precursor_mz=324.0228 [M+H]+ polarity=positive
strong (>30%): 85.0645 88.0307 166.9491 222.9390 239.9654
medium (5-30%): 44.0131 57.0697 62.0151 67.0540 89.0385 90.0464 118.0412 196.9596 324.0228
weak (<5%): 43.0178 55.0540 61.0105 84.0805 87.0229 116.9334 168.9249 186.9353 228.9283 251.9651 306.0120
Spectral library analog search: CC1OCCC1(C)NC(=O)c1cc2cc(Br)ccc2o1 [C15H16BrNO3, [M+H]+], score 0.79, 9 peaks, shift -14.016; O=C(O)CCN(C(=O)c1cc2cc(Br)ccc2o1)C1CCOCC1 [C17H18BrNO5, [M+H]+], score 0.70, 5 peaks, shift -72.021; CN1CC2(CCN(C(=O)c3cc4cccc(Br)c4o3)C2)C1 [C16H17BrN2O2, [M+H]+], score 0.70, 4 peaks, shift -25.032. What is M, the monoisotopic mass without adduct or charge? 323.0157. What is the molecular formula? C14H14BrNO3. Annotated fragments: 239.9654 C9H7BrNO2+; 222.9390 C9H4BrO2+; 166.9491 C7H4Br+. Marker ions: 57.0697 = butyl cation. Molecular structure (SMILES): O=C(NCC1CCCO1)c1cc2cc(Br)ccc2o1. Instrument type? Orbitrap ID-X, MSn scans merged into one pseudo-MS2. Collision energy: NCE 20/30/40/60 merged.
